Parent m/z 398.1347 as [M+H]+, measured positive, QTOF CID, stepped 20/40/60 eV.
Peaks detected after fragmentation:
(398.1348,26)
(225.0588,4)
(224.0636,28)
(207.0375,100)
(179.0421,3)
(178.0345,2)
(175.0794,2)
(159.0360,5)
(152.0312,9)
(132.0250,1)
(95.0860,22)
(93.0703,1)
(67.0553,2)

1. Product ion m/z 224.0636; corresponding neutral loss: C8H14O2S
2. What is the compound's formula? C18H21F2N3O3S
3. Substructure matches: amide, benzene ring, pyrazole, aryl fluoride
4. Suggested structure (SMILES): CS(=O)(=O)CC1CCC(NC(=O)c2ccn(-c3ccc(F)cc3F)n2)CC1
